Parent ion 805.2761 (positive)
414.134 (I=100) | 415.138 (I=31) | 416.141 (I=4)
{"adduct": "[2M+Na]+", "neutral_mass": "391.1445", "formula": "C21H18FN5O2", "fragments": "414.134 C21H18FN5NaO2+", "instrument": "Bruker timsTOF Pro 2", "collision_energy": "stepped 20/40/60 eV", "ccs": "267.9"}
